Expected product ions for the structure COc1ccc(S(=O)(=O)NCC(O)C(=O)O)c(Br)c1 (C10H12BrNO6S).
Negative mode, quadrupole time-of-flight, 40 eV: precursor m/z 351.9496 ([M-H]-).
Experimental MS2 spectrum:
<mz>77.9658 78.9188 168.9824 184.9485 248.9111 263.9334</mz>
<y>0.08 0.39 0.04 0.29 0.15 1.00</y>
